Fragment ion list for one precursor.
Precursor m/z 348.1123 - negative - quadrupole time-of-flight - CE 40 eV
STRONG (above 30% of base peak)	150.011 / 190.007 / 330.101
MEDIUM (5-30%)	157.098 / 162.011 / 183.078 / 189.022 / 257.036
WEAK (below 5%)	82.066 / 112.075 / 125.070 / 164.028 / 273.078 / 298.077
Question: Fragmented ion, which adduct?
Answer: [M-H]-
Question: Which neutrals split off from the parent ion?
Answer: H2O (water) to 330.101
Question: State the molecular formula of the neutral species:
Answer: C17H20ClN3O3
Question: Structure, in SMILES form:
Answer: COCC1(C(N)=O)CCCN1C(=O)Cn1ccc2ccc(Cl)cc21
